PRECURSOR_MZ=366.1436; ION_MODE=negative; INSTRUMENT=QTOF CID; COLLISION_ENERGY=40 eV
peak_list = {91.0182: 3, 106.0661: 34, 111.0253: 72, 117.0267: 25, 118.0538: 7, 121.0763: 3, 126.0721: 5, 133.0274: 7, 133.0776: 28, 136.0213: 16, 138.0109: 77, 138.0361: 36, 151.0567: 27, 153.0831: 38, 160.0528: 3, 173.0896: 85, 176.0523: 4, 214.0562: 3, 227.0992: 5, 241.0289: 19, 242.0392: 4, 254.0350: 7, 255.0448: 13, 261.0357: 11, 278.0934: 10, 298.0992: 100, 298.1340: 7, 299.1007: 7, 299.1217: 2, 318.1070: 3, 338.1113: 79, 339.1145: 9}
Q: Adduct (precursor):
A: [M-H]-
Q: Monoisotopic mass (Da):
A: 367.1508
Q: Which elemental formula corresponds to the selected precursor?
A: C18H19F3N3O2-
Q: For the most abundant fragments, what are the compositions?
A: 338.1113 C16H15F3N3O2-, 298.0992 C16H13FN3O2-, 173.0896 C8H11F2N2-
Q: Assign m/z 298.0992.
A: C16H13FN3O2-
Q: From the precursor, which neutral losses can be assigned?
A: C2H4 (ethylene) to 338.1113
Q: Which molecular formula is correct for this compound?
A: C18H20F3N3O2
Q: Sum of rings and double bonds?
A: 9
Q: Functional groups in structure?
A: amide, benzene ring, pyrazole, aryl fluoride
Q: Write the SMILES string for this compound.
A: CC(C)Cn1ncc(C(=O)NC2CCOc3ccc(F)cc32)c1C(F)F
